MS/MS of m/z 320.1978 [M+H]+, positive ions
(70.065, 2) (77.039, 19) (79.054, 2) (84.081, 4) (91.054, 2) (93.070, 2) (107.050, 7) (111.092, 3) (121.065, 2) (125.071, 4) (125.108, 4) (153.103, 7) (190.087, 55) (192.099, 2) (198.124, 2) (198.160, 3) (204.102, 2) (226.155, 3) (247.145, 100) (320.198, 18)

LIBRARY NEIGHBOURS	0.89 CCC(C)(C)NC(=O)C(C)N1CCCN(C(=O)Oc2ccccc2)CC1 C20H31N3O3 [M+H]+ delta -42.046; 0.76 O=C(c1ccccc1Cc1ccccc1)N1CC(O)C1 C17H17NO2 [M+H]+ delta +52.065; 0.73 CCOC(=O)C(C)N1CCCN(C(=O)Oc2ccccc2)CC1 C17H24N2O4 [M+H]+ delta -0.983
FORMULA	C17H25N3O3
DIAGNOSTIC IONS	77.039 = phenyl
SMILES	CC(C(=O)N(C)C)N1CCCN(C(=O)Oc2ccccc2)CC1
INSTRUMENT	Bruker timsTOF Pro 2
COLLISION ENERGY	20/40/60 eV combined
CCS	177.7
